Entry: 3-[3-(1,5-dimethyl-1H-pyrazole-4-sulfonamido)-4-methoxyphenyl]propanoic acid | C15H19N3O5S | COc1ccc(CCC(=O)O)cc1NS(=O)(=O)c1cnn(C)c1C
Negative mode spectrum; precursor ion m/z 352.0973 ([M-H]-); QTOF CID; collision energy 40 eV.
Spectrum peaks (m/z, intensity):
79.981 5 H2NO2S-
93.045 3 C5H5N2-
94.054 9 C5H6N2-
95.062 13 C5H7N2-
133.054 3 C8H7NO-
134.062 4 C8H8NO-
157.008 7 C5H5N2O2S-
158.016 24 C5H6N2O2S-
159.021 100
214.099 12
228.114 3
265.053 10
276.081 3 C13H14N3O2S-
278.061 20 C12H12N3O3S-
292.077 27 C13H14N3O3S-
352.097 5 C15H18N3O5S-
